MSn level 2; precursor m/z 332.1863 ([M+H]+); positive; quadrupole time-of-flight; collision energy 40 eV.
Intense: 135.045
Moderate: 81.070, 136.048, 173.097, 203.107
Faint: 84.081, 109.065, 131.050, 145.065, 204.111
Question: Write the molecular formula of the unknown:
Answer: C19H25NO4
Question: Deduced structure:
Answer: O=C(N1CCC(O)CC1)C1(c2ccc3c(c2)OCO3)CCCCC1
